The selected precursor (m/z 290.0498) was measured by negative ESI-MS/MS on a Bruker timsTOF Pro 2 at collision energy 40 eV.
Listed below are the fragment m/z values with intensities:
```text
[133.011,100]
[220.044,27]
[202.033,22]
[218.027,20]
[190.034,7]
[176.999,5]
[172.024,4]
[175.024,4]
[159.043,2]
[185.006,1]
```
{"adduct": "[M-H]-", "formula": "C14H13NO4S", "groups": "carboxylic acid; amide; benzene ring; morpholine; thiophene", "smiles": "O=C(O)C1CN(C(=O)c2ccc3sccc3c2)CCO1"}
